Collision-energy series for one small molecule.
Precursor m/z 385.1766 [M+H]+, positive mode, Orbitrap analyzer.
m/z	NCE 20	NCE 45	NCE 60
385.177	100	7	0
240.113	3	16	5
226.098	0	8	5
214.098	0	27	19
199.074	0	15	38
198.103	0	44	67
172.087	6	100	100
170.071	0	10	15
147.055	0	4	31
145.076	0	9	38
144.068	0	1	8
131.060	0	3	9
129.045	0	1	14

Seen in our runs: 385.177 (C22H21N6O+) tops the low-energy scan, 172.087 (C10H10N3+) tops the high-energy scan.
{"fragments": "240.113 C14H14N3O+; 214.098 C12H12N3O+; 199.074 C11H9N3O+; 198.103 C12H12N3+; 172.087 C10H10N3+; 170.071 C10H8N3+; 147.055 C8H7N2O+; 145.076 C9H9N2+", "formula": "C22H20N6O", "smiles": "O=c1cc(N2CCN(c3cnc4ccccc4n3)CC2)c(-c2ccccc2)n[nH]1"}
